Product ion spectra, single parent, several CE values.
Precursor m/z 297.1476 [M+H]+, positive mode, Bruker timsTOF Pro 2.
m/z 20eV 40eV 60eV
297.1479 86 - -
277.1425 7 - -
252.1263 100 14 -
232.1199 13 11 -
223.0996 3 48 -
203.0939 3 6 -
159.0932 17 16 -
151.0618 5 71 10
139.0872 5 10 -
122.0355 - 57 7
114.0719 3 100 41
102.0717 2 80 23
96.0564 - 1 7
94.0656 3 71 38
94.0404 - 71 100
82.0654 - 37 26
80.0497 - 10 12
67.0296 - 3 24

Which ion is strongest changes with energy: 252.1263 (C11H15FN5O+) at the low end, 94.0404 (C4H4N3+) at the high end.
Based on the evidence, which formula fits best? C12H17FN6O2. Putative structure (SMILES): NC(=O)CN1CC(F)CC1CNC(=O)c1nccnc1N.
